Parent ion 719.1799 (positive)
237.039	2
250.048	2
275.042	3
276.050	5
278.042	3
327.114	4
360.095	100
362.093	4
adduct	[2M+H]+
formula	C16H17N5OS2
fragments	360.095 C16H18N5OS2+
groups	thioether, thiophene, pyrimidine
smiles	n1c(SCc2nnc(C3CC3)o2)nc2sc3c(c2c1N)CCCC3
instrument	Bruker timsTOF Pro 2
collision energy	stepped 20/40/60 eV
ccs	247.9
